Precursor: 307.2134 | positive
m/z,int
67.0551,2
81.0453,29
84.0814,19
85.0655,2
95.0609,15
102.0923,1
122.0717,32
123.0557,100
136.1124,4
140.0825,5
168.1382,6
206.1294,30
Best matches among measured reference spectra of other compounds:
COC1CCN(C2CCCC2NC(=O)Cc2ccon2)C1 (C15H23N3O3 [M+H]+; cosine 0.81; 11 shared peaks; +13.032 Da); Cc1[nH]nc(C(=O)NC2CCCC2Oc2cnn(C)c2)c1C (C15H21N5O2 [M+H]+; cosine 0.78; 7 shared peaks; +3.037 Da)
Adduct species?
[M+H]+
Molecular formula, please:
C16H26N4O2
Peak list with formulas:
206.1294 C11H16N3O+; 123.0557 C6H7N2O+; 122.0717 C6H8N3+
Note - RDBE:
6
Contained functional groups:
amide, methoxy, tertiary amine, pyrrolidine, imidazole
2D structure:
COC1CCN(C2CCCC2NC(=O)CCc2c[nH]cn2)C1
Which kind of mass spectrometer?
Bruker timsTOF Pro 2
CE:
40 eV
Collision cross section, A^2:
173.3
